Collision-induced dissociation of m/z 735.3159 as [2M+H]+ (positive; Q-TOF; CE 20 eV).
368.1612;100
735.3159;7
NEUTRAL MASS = 367.1532
FORMULA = C20H21N3O4
FRAGMENTS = 368.1612 C20H22N3O4+
